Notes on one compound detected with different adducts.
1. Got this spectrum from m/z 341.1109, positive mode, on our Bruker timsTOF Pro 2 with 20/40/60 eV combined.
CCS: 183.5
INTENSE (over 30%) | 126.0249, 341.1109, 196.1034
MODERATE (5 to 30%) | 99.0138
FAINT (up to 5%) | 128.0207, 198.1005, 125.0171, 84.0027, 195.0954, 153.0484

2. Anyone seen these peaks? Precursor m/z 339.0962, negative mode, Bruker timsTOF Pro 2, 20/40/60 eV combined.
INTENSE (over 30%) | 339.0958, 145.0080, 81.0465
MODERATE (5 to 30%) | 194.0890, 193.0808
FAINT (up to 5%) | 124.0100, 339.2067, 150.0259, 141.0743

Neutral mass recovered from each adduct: 340.1036 from 341.1109 as [M+H]+; 340.1035 from 339.0962 as [M-H]-.
Give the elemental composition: C14H20N4O2S2. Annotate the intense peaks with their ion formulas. from the [M+H]+ precursor, 196.1034 C10H16N2S+; 126.0249 C5H6N2S+; 99.0138 C4H5NS+. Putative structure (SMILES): CCCC1CCc2nc(NS(=O)(=O)c3cnn(C)c3)sc2C1. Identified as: 1-methyl-N-(6-propyl-4,5,6,7-tetrahydro-1,3-benzothiazol-2-yl)-1H-pyrazole-4-sulfonamide.
